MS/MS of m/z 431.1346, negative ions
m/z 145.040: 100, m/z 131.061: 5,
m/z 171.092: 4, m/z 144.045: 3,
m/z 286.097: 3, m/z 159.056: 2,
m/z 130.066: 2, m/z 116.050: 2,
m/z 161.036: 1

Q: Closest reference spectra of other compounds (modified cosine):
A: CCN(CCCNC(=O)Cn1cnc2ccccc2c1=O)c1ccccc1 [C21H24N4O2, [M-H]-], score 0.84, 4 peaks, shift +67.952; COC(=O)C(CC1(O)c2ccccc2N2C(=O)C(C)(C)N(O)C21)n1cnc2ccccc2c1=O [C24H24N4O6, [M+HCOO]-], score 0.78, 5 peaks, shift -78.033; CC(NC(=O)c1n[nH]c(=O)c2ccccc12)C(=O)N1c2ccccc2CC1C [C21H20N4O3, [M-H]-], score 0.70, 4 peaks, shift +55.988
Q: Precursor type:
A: [M-H]-
Q: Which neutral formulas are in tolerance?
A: C14H26ClFN4O8 (-1.0 ppm), C28H26Cl2 (+1.7 ppm), C23H20N4O5 (-3.5 ppm); 114 CHNOPSFCl formulas within 5 ppm
Q: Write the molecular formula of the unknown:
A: C23H20N4O5
Q: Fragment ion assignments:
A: 171.092 C11H11N2-; 145.040 C8H5N2O-; 131.061 C8H7N2-
Q: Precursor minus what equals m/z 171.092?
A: C12H8N2O5
Q: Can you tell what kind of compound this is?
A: Carboxylic acids and derivatives / Amino acids, peptides, and analogues
Q: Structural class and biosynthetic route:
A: Alkaloids; Anthranilic acid alkaloids; Quinazoline alkaloids
Q: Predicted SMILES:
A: c1cccc2c1N1C(=O)C(C)(C)N(O)C1C21CC(n2cnc3ccccc3c2=O)C(=O)O1
Q: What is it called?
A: Tryptoquivaline G
Q: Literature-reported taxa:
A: Aspergillus fumigatus
Q: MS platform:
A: Orbitrap ID-X
Q: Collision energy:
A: NCE 60
